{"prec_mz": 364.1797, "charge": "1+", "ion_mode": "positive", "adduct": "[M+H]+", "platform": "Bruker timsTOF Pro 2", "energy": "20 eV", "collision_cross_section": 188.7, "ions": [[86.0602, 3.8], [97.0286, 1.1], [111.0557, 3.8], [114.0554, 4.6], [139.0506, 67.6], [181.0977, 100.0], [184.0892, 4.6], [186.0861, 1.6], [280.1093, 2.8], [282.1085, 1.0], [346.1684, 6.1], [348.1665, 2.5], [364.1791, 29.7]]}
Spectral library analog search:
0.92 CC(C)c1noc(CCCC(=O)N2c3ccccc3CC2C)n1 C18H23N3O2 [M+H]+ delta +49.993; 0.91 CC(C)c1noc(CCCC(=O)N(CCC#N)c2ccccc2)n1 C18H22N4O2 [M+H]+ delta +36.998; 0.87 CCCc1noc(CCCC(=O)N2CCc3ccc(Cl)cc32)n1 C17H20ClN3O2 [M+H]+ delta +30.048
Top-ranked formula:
C19H26ClN3O2
Q: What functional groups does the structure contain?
amide; benzene ring; aryl chloride
Structural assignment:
CCc1ccc(Cl)c(CC)c1NC(=O)CCCc1nc(C(C)C)no1
